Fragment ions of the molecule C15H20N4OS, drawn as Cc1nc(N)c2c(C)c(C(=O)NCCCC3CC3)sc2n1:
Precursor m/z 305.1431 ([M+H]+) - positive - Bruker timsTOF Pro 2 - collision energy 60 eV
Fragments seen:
+++ (over 30%): m/z 137.018,163.033,178.044,136.022
++ (5 to 30%): m/z 110.007,165.013,148.010,206.040,105.045,93.046,139.033,151.033,193.065,122.007,119.061,152.041
